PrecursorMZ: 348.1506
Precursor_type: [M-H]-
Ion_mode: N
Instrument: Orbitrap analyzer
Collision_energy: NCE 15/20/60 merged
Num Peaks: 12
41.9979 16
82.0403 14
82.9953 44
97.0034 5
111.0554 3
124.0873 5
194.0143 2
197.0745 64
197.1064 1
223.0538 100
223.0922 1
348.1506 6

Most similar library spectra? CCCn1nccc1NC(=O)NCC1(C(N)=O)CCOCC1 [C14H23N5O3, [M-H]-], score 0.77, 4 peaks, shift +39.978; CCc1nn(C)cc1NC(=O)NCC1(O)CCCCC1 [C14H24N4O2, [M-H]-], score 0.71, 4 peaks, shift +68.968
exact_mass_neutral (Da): 349.1572
What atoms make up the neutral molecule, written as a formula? C16H23N5O2S
Diagnostic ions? 41.9979 = cyanate
Structure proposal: CCCn1nccc1NC(=O)NC(CC)C(=O)NCc1cccs1
